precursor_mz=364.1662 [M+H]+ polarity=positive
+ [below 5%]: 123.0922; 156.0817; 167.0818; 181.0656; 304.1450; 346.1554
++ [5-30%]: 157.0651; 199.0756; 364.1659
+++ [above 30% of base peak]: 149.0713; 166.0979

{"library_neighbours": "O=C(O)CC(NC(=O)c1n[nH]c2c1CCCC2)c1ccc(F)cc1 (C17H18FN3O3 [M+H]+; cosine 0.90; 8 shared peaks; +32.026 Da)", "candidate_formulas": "C21H21N3O3 (+1.7 ppm), C13H22F5N3O3 (+2.2 ppm), C19H26NO4P (-2.8 ppm), C19H18FN7 (-5.1 ppm); 69 CHNOPSFCl formulas within 10 ppm", "formula": "C21H21N3O3", "precursor_ion": "C21H22N3O3+", "fragments": "199.0756 C13H11O2+, 166.0979 C8H12N3O+, 149.0713 C8H9N2O+", "smiles": "O=C(O)CC(NC(=O)c1cnn2c1CCCC2)c1ccc2ccccc2c1", "instrument": "Bruker timsTOF Pro 2", "collision_energy": "20 eV", "ccs": "193.2"}
